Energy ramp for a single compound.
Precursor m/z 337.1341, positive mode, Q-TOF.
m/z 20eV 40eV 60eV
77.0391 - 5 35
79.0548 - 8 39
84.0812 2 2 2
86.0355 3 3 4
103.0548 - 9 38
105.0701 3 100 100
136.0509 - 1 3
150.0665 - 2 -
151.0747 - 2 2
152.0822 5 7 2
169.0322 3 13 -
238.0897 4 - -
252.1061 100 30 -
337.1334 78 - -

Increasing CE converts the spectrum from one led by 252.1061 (C13H18NO2S+) to one led by 105.0701 (C8H9+).
1. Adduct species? [M+H]+
2. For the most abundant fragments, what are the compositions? 252.1061 C13H18NO2S+; 169.0322 C8H9O2S+; 105.0701 C8H9+; 103.0548 C8H7+; 79.0548 C6H7+; 77.0391 C6H5+
3. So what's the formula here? C15H20N4O3S
4. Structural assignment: CCc1ccccc1S(=O)(=O)N1CCCCC1c1nc(=O)[nH][nH]1
